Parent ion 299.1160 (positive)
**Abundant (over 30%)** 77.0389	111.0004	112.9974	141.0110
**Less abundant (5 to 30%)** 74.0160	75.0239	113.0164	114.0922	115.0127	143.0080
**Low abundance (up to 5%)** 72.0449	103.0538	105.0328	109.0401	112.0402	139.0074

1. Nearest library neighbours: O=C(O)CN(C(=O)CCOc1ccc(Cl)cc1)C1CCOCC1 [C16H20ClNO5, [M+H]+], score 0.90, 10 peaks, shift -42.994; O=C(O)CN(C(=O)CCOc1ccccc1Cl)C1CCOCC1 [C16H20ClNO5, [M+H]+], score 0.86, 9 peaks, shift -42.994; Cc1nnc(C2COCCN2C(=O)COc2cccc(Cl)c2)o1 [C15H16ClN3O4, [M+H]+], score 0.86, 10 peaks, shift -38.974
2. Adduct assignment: [M+H]+
3. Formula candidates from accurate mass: C9H16F2N4O5 (-0.5 ppm), C14H19ClN2O3 (+1.0 ppm), C13H11FN8 (-1.2 ppm), C11H19FO8 (+7.8 ppm); 37 CHNOPSFCl formulas within 10 ppm
4. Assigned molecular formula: C14H19ClN2O3
5. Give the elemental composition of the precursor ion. C14H20ClN2O3+
6. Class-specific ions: 77.0389 = phenyl
7. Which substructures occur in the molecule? amide; benzene ring; aryl chloride
8. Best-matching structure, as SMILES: C(CNC(=O)COc1ccc(Cl)cc1)C(=O)NCCC
9. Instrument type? Bruker timsTOF Pro 2
10. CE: 60 eV
11. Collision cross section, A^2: 177.4
